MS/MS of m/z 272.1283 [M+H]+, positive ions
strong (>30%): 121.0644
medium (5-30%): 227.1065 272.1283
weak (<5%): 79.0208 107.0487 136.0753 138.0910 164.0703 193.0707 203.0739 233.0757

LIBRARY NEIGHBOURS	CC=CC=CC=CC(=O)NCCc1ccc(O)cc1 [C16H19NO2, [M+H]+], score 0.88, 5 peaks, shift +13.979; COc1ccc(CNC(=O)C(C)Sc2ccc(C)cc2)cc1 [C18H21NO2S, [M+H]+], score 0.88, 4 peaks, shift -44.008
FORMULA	C16H17NO3
FRAGMENTS	121.0644 C8H9O+
RDBE	9
INSTRUMENT	Orbitrap ID-X
COLLISION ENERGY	NCE 20
